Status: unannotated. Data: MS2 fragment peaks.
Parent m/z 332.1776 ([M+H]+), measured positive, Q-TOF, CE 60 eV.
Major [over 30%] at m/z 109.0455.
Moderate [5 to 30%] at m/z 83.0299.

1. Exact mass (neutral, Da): 331.1696
2. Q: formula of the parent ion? C18H23FN3O2+
3. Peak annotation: 109.0455 C7H6F+
4. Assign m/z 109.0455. C7H6F+
5. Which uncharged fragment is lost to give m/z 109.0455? C11H17N3O2
6. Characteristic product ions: 109.0455 = fluorobenzyl
7. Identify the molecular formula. C18H22FN3O2
8. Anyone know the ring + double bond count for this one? 9
9. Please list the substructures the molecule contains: amide, tertiary amine, benzene ring, pyrrolidine, aryl fluoride
10. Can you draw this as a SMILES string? C(=O)(NCc1cc(CC)no1)C1CCCN1Cc1ccc(F)cc1
